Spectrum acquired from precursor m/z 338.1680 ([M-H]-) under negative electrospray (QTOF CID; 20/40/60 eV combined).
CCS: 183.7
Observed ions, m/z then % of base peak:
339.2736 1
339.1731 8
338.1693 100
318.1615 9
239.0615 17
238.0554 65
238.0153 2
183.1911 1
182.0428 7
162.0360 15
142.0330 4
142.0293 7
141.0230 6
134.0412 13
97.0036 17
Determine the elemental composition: C17H23F2N3O2
What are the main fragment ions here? 318.1615 C17H21FN3O2-; 238.0554 C11H8F2N2O2-; 182.0428 C9H6F2NO-; 162.0360 C9H5FNO-; 142.0293 C9H4NO-; 134.0412 C8H5FN-; 97.0036 C3HN2O2-
Name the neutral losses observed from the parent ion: FH (hydrogen fluoride) to 318.1615
Which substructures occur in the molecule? lactam, urea, benzene ring
Elucidated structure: CCCN1CCCN(C(=O)NCc2ccc(C(F)F)cc2)CC1=O
